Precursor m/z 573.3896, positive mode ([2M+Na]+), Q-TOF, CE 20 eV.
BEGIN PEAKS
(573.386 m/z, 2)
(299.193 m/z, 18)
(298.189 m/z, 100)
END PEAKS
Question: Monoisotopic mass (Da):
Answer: 275.1998
Question: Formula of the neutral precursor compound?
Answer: C16H25N3O
Question: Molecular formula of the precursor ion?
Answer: C32H50N6NaO2+
Question: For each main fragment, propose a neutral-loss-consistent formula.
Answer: 298.189 C16H25N3NaO+
Question: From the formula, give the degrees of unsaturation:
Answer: 6
